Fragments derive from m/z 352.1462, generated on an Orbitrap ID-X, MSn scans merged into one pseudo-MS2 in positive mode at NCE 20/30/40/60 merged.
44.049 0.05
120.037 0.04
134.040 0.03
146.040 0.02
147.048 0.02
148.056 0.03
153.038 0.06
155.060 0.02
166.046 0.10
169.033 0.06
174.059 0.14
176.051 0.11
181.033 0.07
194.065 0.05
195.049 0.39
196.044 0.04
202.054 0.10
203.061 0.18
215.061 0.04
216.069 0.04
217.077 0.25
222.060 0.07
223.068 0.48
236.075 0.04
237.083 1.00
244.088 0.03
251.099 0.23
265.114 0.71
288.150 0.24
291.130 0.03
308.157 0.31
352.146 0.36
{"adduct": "[M+H]+", "formula": "C17H19F2N3O3", "rdbe": "9", "class": "Quinoline carboxylic acids", "smiles": "CCn1cc(C(=O)O)c(=O)c2cc(F)c(N3CCNC(C)C3)c(F)c21", "name": "lomefloxacin"}
